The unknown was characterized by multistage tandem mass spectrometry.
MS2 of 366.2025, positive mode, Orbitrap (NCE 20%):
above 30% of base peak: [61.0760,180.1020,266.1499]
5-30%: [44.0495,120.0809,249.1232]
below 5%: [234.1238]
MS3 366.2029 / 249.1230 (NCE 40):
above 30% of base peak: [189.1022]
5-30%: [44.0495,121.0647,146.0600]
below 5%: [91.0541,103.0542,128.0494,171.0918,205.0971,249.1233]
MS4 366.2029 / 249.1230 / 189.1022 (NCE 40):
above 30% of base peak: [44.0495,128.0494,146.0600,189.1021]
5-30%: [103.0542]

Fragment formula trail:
C18H28N3O5+, minus C5H11NO2 gives C13H17N2O3+, minus C2H4O2 gives C11H13N2O+
{"adduct": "[M+H]+", "formula": "C18H27N3O5", "smiles": "COC(=O)C(Cc1ccccc1)NC(=O)NCCNC(=O)OC(C)(C)C", "name": "methyl N-({2-[(tert-butoxycarbonyl)amino]ethyl}carbamoyl)-L-phenylalaninate"}
